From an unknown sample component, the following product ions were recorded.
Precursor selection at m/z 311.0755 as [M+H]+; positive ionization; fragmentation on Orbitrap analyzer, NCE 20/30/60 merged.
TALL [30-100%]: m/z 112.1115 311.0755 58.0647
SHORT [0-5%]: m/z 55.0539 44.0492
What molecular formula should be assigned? C14H19BrN2O. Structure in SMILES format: O=C(CN1CCCCCC1)Nc1ccc(Br)cc1.
